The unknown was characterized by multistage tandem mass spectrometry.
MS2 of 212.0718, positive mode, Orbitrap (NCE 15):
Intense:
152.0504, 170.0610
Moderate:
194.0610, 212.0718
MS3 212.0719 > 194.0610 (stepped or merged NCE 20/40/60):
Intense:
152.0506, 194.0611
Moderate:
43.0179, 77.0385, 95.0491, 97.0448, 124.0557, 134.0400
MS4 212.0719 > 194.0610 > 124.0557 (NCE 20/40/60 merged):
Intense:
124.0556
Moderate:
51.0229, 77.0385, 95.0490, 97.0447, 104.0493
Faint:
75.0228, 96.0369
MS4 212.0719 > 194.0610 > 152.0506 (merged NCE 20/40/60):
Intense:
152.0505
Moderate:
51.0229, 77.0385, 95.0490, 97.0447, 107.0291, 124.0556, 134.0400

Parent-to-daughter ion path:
C10H11FNO3+ -(H2O)-> C10H9FNO2+ -(C3H2O2)-> C7H7FN+
C10H11FNO3+ -(H2O)-> C10H9FNO2+ -(C2H2O)-> C8H7FNO+
Question: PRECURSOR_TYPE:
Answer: [M+H]+
Question: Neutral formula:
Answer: C10H10FNO3
Question: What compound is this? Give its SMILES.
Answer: CC(=O)N(C)c1c(F)cccc1C(=O)O
Question: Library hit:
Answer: 3-fluoro-2-(N-methylacetamido)benzoic acid
